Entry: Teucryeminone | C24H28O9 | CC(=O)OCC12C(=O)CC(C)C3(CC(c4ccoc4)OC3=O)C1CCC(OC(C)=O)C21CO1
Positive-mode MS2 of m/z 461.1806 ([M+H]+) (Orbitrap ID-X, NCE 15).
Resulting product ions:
|| m/e || Relative intensity || annotation ||
|| 95.0490 || 4 || C6H7O+ ||
|| 215.1069 || 7 || C14H15O2+ ||
|| 217.0863 || 4 || C13H13O3+ ||
|| 265.1224 || 18 ||  ||
|| 283.1334 || 4 || C18H19O3+ ||
|| 293.1172 || 4 || C19H17O3+ ||
|| 295.1335 || 6 || C19H19O3+ ||
|| 311.1282 || 68 || C19H19O4+ ||
|| 313.1440 || 7 || C19H21O4+ ||
|| 323.1279 || 12 || C20H19O4+ ||
|| 329.1383 || 4 || C19H21O5+ ||
|| 341.1385 || 45 || C20H21O5+ ||
|| 359.1489 || 20 || C20H23O6+ ||
|| 371.1489 || 20 || C21H23O6+ ||
|| 401.1599 || 100 || C22H25O7+ ||
|| 461.1804 || 9 || C24H29O9+ ||
